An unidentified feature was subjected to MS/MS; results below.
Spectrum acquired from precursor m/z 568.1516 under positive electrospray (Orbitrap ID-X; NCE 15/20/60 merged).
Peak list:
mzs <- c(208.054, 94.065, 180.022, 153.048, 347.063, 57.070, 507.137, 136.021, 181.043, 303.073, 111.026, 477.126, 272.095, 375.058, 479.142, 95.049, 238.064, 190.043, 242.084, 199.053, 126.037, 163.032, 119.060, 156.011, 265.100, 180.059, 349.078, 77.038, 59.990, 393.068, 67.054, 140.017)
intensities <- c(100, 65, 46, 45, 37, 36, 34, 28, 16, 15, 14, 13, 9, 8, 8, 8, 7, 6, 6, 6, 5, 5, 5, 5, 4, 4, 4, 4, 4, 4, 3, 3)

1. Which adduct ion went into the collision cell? [M+H]+
2. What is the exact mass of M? 567.1458
3. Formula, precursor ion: C23H30N5O8S2+
4. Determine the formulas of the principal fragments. 507.137 C22H27N4O6S2+, 347.063 C15H15N4O2S2+, 208.054 C9H10N3OS+, 180.022 C7H6N3OS+, 153.048 C7H9N2S+, 136.021 C7H6NS+, 94.065 C6H8N+, 57.070 C4H9+
5. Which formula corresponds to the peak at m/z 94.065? C6H8N+
6. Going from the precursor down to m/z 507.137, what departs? CH3NO2
7. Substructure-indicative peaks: 57.070 = butyl cation
8. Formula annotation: C23H29N5O8S2
9. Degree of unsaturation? 12
10. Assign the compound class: Lactams / Beta lactams
11. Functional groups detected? ester, amide, lactam, carbamate, thioether, thiazole
12. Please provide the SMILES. CCC=C(C(=O)NC1C(=O)N2C(C(=O)OCOC(=O)C(C)(C)C)=C(COC(N)=O)CSC12)c1csc(N)n1
13. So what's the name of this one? Cefcapene pivoxil
